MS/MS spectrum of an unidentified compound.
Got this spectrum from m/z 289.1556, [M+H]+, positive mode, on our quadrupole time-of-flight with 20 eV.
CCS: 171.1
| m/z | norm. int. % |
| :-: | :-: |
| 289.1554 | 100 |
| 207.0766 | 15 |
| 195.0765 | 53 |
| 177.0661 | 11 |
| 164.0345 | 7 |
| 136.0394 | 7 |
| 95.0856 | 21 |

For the [M+H]+ case the neutral comes to 289.1556 - 1.0073 = 288.1483 Da.
Against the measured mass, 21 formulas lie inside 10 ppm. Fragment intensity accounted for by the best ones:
C16H20N2O3 +3.2 ppm, 100%
C14H22F2N2S +4.0 ppm, 84%
C11H21ClN6O +6.2 ppm, 88%
The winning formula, C16H20N2O3, shows a +3.2 ppm deviation and RDBE 8.
Assigned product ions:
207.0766 C10H11N2O3+, loss of C6H10
195.0765 C9H11N2O3+, loss of C7H10
177.0661 C9H9N2O2+, loss of C7H12O
164.0345 C8H6NO3+, loss of C8H15N
136.0394 C7H6NO2+, loss of C9H15NO
95.0856 C7H11+, loss of C9H10N2O3
Fragment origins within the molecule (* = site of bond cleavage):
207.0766 *CN(C)C(=O)c1ccc(C(=O)O)c(C)n1
195.0765 *N(C)C(=O)c1ccc(C(=O)O)c(C)n1
177.0661 *C(=O)c1ccc(C(=O)N(*)C)nc1C
164.0345 *C(=O)c1ccc(C(=O)O)c(C)n1
Our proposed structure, Cc1nc(C(=O)N(C)CC2CC=CCC2)ccc1C(=O)O, matches the formula C16H20N2O3.
